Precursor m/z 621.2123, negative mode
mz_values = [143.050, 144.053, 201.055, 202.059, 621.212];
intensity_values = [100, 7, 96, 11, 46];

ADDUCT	[M+Cl]-
CANDIDATE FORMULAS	C31H38O11 (+2.5 ppm), C25H39FN6O5S2 (+3.7 ppm), C21H44FO15P (+4.6 ppm); 290 CHNOPSFCl formulas within 5 ppm
FORMULA	C31H38O11
FRAGMENTS	201.055 C12H9O3-, 143.050 C10H7O-
CLASS	Lipids and lipid-like molecules > Prenol lipids > Diterpenoids
GROUPS	ester; ketone; alcohol; benzene ring
NAME	Baccatin III
SMILES	OC1CC2(O)C(OC(=O)c3ccccc3)C3C4(OC(C)=O)COC4CC(O)C3(C)C(=O)C(OC(C)=O)C(=C1C)C2(C)C
REPORTED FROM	Taxus cuspidata, Taxus baccata, Taxus wallichiana, among others
INSTRUMENT	Orbitrap ID-X
COLLISION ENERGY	stepped or merged NCE 15/20/60
